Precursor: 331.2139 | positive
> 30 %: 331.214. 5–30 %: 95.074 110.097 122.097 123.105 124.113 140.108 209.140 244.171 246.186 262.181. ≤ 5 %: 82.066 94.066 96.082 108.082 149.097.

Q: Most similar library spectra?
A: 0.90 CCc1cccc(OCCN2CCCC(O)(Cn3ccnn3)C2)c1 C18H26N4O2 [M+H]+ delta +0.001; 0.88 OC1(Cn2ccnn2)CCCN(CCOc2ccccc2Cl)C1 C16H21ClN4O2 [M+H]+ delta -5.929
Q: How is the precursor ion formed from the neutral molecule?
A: [M+H]+
Q: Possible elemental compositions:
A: C18H26N4O2 (+3.2 ppm), C15H30N4O2S (-7.0 ppm), C13H24F2N8 (-7.8 ppm); 19 CHNOPSFCl formulas within 10 ppm
Q: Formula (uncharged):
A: C18H26N4O2
Q: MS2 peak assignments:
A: 262.181 C16H24NO2+, 244.171 C16H22NO+, 140.108 C8H14NO+, 124.113 C8H14N+, 110.097 C7H12N+
Q: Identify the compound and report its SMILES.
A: Cc1ccc(C)c(OCCN2CCCC(O)(Cn3ccnn3)C2)c1
Q: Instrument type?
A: Bruker timsTOF Pro 2
Q: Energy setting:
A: stepped 20/40/60 eV
Q: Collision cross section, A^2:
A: 179.5
